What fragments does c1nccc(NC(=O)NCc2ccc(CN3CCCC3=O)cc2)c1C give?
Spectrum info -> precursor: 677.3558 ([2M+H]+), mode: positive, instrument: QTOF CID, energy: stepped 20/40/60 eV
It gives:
dominant (over 30%) | 109.076, 339.181
intermediate (5 to 30%) | 124.077, 135.056
